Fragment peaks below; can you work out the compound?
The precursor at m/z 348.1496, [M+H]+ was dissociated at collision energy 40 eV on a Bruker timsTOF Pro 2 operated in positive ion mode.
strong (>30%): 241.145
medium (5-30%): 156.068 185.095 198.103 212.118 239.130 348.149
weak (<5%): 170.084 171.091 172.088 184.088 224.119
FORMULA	C16H21N5O2S
GROUPS	sulfonamide; benzene ring; piperazine; pyrimidine
SMILES	c1cnc(-c2ccccc2)nc1N1CCN(S(=O)(=O)NCC)CC1
NAME	N-ethyl-4-(2-phenylpyrimidin-4-yl)piperazine-1-sulfonamide
